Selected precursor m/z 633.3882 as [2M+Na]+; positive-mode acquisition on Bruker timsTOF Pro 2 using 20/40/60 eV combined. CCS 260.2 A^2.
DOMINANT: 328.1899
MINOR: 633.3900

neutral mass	305.1991
formula	C18H27NO3
precursor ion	C36H54N2NaO6+
